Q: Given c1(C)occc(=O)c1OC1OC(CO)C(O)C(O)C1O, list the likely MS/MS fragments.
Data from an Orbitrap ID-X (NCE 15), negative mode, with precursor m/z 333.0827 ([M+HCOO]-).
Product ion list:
30-100%:
44.9978
5-30%:
161.0452
0-5%:
101.0242	287.0759
